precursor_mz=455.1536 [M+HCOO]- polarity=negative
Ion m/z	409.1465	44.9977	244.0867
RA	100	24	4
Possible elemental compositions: C22H20F2N4O2 (-0.1 ppm), C12H27ClN10S2 (+0.9 ppm), C22H28F2OS2 (+1.1 ppm), C11H23ClN10O5 (+3.1 ppm); 79 CHNOPSFCl formulas within 5 ppm. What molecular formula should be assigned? C22H20F2N4O2. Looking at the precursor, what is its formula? C23H21F2N4O4-. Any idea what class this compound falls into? Diazines / Pyrimidines and pyrimidine derivatives. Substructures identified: amide; benzene ring; pyrimidine; aryl fluoride. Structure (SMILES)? Cc1cc(CNC(=O)c2cc(C(=O)NCc3ccc(F)c(C)c3)ncn2)ccc1F. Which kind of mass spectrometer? Orbitrap ID-X. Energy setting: NCE 20.
